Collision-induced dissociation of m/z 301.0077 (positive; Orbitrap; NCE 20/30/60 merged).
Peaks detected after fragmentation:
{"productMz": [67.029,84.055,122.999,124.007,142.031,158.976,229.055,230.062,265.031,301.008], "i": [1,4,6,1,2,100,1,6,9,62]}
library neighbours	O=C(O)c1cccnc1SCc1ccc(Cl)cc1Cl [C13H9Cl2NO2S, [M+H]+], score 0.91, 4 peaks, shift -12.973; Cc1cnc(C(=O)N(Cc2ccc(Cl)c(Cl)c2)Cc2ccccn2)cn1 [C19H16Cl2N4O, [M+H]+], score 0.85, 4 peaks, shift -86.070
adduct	[M+H]+
formula	C11H10Cl2N4S
neutral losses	ClH (hydrogen chloride) to 265.031
smiles	Nc1cc(N)nc(SCc2ccc(Cl)c(Cl)c2)n1
